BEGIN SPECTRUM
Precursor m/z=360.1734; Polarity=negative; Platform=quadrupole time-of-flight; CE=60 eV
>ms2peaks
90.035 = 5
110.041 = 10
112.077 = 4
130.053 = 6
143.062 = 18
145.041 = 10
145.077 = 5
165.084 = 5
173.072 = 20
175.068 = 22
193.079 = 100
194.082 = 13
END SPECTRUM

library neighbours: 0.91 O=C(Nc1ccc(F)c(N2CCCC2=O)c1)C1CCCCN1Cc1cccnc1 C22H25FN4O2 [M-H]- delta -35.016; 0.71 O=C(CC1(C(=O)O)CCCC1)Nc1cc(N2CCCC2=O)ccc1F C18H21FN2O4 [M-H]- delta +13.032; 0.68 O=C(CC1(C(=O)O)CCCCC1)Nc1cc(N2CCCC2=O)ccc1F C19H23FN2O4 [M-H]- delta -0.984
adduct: [M-H]-
neutral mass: 361.1802
candidate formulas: C12H24FN9OS (-0.5 ppm), C10H27N5O9 (-0.6 ppm), C19H24FN3O3 (+1.4 ppm), C14H28ClN7S (-2.4 ppm), C19H27N3O2S (-4.8 ppm); 58 CHNOPSFCl formulas within 10 ppm
formula: C19H24FN3O3
fragments: 193.079 C10H10FN2O-, 175.068 C10H8FN2-, 173.072 C10H9N2O-, 145.041 C8H5N2O-, 143.062 C9H7N2-
smiles: CC(NC(=O)C1CCCC1)C(=O)Nc1ccc(F)c(N2CCCC2=O)c1
